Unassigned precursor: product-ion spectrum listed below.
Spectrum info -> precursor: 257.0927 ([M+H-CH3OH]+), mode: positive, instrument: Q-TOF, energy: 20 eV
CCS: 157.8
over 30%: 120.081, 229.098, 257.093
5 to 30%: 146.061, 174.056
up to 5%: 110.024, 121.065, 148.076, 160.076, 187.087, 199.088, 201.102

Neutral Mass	288.1110
Precursor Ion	C14H13N2O3+
Fragments	229.098 C13H13N2O2+; 174.056 C10H8NO2+; 120.081 C8H10N+
Formula	C15H16N2O4
Rdbe	9
Groups	ester; amide; methoxy; benzene ring
Smiles	COC(=O)c1cc(NC(=O)Cc2ccon2)cc(C)c1C
